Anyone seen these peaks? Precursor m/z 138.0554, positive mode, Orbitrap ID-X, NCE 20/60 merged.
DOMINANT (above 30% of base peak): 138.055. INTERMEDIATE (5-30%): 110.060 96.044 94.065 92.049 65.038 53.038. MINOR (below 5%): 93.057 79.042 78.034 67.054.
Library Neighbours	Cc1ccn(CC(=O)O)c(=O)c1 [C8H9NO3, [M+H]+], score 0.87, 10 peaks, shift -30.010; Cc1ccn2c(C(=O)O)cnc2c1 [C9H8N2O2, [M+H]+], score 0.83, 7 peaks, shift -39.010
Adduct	[M]+
Formula	C7H8NO2+
Precursor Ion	C7H8NO2+
Fragments	110.060 C6H8NO+; 94.065 C6H8N+; 92.049 C6H6N+
Neutral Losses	CO (carbon monoxide) to 110.060, CO2 (carbon dioxide) to 94.065, CH2O2 (formic acid (or H2O + CO)) to 92.049
Name	Trigonelline
Smiles	C[n+]1cccc(C(=O)O)c1
